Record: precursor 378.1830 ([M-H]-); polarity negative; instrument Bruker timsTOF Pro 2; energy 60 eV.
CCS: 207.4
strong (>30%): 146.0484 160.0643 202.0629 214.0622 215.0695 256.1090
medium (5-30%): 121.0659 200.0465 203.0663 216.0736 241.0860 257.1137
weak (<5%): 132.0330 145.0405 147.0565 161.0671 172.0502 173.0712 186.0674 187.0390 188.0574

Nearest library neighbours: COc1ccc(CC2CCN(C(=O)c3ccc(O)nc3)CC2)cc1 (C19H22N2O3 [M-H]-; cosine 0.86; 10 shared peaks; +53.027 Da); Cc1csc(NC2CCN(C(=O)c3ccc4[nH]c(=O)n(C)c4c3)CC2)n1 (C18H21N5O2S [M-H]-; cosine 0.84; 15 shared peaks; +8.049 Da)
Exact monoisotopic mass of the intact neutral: 379.1896
Candidate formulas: C22H25N3O3 (+1.8 ppm), C19H32ClF2NS (-2.4 ppm), C13H30N7O2PS (-4.4 ppm), C19H27ClFN5 (-9.6 ppm), C12H28F3N5O3S (+10.0 ppm); 58 CHNOPSFCl formulas within 10 ppm
Chemical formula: C22H25N3O3
Give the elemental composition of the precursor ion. C22H24N3O3-
Groups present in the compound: amide, benzene ring, piperidine, imidazole
Molecular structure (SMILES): c12ccc(C(=O)N3CCC(Oc4c(C)cccc4C)CC3)cc1[nH]c(=O)n2C
Compound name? 5-[4-(2,6-dimethylphenoxy)piperidine-1-carbonyl]-1-methyl-2,3-dihydro-1H-1,3-benzodiazol-2-one
